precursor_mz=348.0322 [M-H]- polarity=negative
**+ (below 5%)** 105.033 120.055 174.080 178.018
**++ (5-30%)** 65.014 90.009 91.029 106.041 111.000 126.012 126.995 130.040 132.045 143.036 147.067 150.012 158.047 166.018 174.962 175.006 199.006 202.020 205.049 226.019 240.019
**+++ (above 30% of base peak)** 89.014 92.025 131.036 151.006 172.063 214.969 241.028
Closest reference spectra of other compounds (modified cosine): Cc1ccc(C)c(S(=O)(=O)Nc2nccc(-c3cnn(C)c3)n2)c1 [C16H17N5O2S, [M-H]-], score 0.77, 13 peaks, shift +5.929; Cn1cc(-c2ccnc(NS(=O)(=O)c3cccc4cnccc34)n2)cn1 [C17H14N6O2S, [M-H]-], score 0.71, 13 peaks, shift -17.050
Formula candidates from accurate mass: C14H12ClN5O2S (-1.6 ppm), C8H17Cl2N5O4S (+4.7 ppm), C9H10Cl2FN9O (+7.3 ppm), C9H18Cl2FN5S2 (+8.6 ppm); 118 CHNOPSFCl formulas within 10 ppm
Best-fit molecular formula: C14H12ClN5O2S
Can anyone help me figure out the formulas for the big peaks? 172.063 C8H6N5-; 92.025 C4H2N3-; 90.009 C4N3-
Double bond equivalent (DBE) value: 11
In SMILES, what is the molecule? Cn1cc(-c2ccnc(NS(=O)(=O)c3ccc(Cl)cc3)n2)cn1
MS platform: Bruker timsTOF Pro 2
Which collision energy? 60 eV
CCS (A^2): 176.5
